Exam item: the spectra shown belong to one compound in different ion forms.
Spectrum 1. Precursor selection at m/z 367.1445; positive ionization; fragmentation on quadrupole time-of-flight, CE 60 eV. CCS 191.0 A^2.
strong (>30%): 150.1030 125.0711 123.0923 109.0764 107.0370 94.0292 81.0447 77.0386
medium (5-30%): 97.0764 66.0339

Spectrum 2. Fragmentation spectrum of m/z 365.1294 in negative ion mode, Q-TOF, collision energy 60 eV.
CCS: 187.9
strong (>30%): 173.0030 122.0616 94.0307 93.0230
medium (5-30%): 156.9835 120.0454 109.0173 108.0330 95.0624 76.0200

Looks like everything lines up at 366.1372 from 367.1445 as [M+H]+, 366.1367 from 365.1294 as [M-H]- neutral.
Question: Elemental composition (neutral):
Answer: C16H22N4O4S
Question: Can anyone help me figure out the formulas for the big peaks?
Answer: from the [M+H]+ precursor, 150.1030 C8H12N3+; 125.0711 C6H9N2O+; 109.0764 C6H9N2+; 94.0292 C5H4NO+; 81.0447 C4H5N2+
Question: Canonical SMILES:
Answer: CCOc1ccc(S(=O)(=O)NC2CCOC2c2cnn(CC)c2)cn1
Question: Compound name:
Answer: 6-ethoxy-N-[(2R,3S)-2-(1-ethyl-1H-pyrazol-4-yl)oxolan-3-yl]pyridine-3-sulfonamide
